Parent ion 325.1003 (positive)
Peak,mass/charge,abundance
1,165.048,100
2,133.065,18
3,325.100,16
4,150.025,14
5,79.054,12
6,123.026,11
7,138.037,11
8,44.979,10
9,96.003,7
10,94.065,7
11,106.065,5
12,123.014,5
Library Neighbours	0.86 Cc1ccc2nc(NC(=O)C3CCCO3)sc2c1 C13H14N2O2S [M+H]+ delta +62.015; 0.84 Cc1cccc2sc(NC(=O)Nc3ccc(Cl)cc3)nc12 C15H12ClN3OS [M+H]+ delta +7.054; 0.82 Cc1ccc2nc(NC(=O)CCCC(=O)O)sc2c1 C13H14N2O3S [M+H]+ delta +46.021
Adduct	[M+H]+
Formula	C18H16N2O2S
Fragments	165.048 C8H9N2S+; 150.025 C7H6N2S+; 133.065 C9H9O+
Rdbe	12
Name	2-(2,3-Dihydrobenzofuran-5-yl)-N-(6-methylbenzo[d]thiazol-2-yl)acetamide
Smiles	Cc1ccc2nc(NC(=O)Cc3ccc4c(c3)CCO4)sc2c1
Instrument	Orbitrap ID-X, MSn scans merged into one pseudo-MS2
Collision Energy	stepped or merged NCE 20/30/40/60
